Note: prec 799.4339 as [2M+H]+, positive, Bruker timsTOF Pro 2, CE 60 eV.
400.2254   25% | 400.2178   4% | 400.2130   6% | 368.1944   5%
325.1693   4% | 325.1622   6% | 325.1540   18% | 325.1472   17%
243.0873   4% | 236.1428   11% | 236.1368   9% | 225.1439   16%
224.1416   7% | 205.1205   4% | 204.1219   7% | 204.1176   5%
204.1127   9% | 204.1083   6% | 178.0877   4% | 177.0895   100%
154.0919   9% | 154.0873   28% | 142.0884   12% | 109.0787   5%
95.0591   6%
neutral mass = 399.2131
formula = C18H25N9O2
fragments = 177.0895 C7H9N6+; 154.0873 C8H12NO2+; 142.0884 C7H12NO2+; 109.0787 C6H9N2+
smiles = COCCN1C(=O)CC(CNc2nc(N)nc3c2cnn3C)C1c1cnn(C)c1
